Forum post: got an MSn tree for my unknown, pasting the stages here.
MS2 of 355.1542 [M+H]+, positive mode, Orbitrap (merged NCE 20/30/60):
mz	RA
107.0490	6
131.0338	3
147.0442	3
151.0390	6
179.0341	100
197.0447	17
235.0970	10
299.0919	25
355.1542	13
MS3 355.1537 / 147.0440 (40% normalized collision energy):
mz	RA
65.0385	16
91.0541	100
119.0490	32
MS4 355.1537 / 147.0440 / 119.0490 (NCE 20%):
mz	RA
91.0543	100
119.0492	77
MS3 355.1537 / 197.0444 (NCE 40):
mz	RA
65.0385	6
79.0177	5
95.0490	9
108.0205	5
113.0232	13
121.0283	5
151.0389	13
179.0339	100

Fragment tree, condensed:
C21H23O5+, minus C12H16O3 gives C9H7O2+, minus CO gives C8H7O+
{"formula": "C21H22O5", "np_class": "Shikimates and Phenylpropanoids; Flavonoids; Flavanones", "smiles": "COc1cc(O)c(CC=C(C)C)c2c1C(=O)CC(c1ccc(O)cc1)O2", "name": "Isoxanthohumol(Sophora)", "main_genus": "Humulus"}
